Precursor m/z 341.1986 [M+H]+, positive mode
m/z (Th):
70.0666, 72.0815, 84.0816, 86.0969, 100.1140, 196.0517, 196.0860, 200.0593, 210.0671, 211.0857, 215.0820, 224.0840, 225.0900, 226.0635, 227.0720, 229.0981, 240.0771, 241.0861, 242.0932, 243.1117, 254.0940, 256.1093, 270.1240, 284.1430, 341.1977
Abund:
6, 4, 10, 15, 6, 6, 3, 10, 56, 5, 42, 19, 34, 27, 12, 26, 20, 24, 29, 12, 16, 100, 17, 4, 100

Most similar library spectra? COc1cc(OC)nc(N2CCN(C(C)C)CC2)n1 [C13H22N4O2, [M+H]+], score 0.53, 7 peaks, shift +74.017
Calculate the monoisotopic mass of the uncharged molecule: 340.1899
Candidate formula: C19H24N4O2
Which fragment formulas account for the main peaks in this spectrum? 256.1093 C14H14N3O2+, 242.0932 C13H12N3O2+, 241.0861 C13H11N3O2+, 240.0771 C13H10N3O2+, 229.0981 C13H13N2O2+, 224.0840 C13H10N3O+, 215.0820 C12H11N2O2+, 210.0671 C12H8N3O+
Identify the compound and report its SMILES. COc1cc(OC)c2ncc(C#N)c(N3CCCN(C)CCC3)c2c1
MS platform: Bruker timsTOF Pro 2
CE: 40 eV
